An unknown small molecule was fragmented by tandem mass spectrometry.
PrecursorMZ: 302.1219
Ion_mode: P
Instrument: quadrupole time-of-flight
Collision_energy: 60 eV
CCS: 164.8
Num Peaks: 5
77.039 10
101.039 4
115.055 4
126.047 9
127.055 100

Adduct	[M+H-H2O]+
Diagnostic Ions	77.039 = phenyl
Formula	C17H21NO3S
Rdbe	8
Groups	alcohol, sulfonamide, benzene ring, pyrrolidine
Smiles	CC(C)(O)C1CCCN1S(=O)(=O)c1cccc2ccccc12
